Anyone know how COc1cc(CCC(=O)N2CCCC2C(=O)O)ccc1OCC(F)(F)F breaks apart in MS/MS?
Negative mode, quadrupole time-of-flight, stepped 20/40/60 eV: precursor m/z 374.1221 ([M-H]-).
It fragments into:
strong (>30%): 114.0563 [C5H8NO2-] 374.1222 [C17H19F3NO5-]
medium (5-30%): 134.0377 [C8H6O2-] 231.0909
weak (<5%): 149.0609 [C9H9O2-] 161.0244 246.1130 [C14H16NO3-] 259.0598 [C12H10F3O3-]
Ion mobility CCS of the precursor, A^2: 184.7
